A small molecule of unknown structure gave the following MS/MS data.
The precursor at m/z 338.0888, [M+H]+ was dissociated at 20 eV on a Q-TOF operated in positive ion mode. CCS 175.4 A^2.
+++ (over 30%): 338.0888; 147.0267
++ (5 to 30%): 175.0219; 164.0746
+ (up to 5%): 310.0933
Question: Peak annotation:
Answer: 175.0219 C10H7OS+, 164.0746 C6H14NO2S+, 147.0267 C9H7S+
Question: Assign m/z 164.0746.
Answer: C6H14NO2S+
Question: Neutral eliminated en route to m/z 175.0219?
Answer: C6H13NO2S
Question: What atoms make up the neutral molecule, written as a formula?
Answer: C16H19NO3S2
Question: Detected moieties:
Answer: amide, benzene ring, thiophene
Question: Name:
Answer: 4-[2-(1-benzothiophen-3-yl)acetyl]-7-methyl-1lambda6,4-thiazepane-1,1-dione
Question: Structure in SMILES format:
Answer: CC1CCN(C(=O)Cc2csc3ccccc23)CCS1(=O)=O
